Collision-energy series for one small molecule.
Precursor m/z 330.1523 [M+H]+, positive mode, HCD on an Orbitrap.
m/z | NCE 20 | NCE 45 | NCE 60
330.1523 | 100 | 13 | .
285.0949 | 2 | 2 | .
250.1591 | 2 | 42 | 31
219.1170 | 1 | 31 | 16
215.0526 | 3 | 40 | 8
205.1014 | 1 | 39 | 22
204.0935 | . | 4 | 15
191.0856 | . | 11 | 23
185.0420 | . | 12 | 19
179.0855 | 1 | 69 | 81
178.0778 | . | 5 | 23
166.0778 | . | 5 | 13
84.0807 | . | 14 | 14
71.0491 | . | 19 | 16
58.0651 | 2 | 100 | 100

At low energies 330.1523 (C19H24NO2S+) dominates the spectrum; 58.0651 (C3H8N+) does so at high energies.
Major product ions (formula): 250.1591 C18H20N+; 219.1170 C17H15+; 215.0526 C13H11OS+; 205.1014 C16H13+; 204.0935 C16H12+; 191.0856 C15H11+; 185.0420 C12H9S+; 179.0855 C14H11+
Which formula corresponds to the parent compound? C19H23NO2S
Elucidated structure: c1cccc2c1-c1ccccc1CS(=O)(=O)C2CCCN(C)C
